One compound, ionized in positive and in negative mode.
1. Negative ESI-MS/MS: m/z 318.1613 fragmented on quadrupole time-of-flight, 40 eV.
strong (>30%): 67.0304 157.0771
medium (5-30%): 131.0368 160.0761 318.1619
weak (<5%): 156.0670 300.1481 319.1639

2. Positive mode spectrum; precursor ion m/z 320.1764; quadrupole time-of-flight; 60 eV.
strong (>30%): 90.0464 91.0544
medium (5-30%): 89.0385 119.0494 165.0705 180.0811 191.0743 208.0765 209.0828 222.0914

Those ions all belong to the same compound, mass 319.1686 from 318.1613 as [M-H]-, 319.1691 from 320.1764 as [M+H]+.
- Chemical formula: C20H21N3O
- Label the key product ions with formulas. from the [M+H]+ precursor, 208.0765 C14H10NO+, 119.0494 C8H7O+, 91.0544 C7H7+, 90.0464 C7H6+, 89.0385 C7H5+
- SMILES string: CCCc1ccccc1NC(=O)c1cccc(Cn2ccnc2)c1
